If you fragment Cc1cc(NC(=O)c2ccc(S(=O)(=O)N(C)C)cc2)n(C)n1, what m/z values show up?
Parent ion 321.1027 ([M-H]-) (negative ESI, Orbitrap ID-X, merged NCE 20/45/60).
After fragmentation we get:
* 41.9980=3 "CNO-"
* 63.9620=5 "O2S-"
* 64.9698=3 "HO2S-"
* 80.0264=6
* 108.0120=12 "C2H6NO2S-"
* 135.0084=3
* 138.0669=9 "C6H8N3O-"
* 139.9932=10
* 141.0014=18 "C6H5O2S-"
* 213.0903=54 "C12H11N3O-"
* 217.0853=3
* 321.1025=100 "C14H17N4O3S-"
